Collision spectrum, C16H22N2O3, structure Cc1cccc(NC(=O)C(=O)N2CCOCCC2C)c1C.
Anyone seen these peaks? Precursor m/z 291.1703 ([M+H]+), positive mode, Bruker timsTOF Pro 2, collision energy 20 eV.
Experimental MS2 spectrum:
idx, m/z, Intensität
1, 72.0456, 2
2, 88.0399, 26
3, 100.0403, 4
4, 122.0976, 7
5, 142.0868, 20
6, 148.0771, 4
7, 176.1442, 2
8, 219.1137, 100
9, 237.1238, 10
10, 247.1454, 12
11, 249.1253, 17
12, 273.1608, 2
13, 291.1707, 42
